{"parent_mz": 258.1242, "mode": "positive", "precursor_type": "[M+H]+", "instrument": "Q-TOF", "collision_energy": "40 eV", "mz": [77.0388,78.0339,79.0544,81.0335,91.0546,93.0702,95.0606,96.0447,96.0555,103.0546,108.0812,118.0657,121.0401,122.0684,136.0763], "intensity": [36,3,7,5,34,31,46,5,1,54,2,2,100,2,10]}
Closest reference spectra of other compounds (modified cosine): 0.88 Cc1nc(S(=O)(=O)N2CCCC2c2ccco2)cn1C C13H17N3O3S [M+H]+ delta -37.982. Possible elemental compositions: C14H15N3O2 (+1.9 ppm), C13H20ClNO2 (-5.2 ppm), C9H16ClN7 (+5.3 ppm), C9H21FNO4P (-8.9 ppm), C7H20FN5S2 (+9.8 ppm); 17 CHNOPSFCl formulas within 10 ppm. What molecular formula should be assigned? C14H15N3O2. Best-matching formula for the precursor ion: C14H16N3O2+. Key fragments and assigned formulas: 136.0763 C8H10NO+; 121.0401 C6H5N2O+; 103.0546 C8H7+; 95.0606 C5H7N2+; 93.0702 C7H9+; 91.0546 C7H7+; 79.0544 C6H7+; 77.0388 C6H5+. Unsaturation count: 9. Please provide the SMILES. O=C(Nc1ccncc1)N1CCCC1c1ccco1.
